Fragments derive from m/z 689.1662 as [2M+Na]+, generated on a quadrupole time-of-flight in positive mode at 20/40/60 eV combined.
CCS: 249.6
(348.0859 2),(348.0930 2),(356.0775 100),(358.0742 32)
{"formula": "C16H16ClN3O3"}
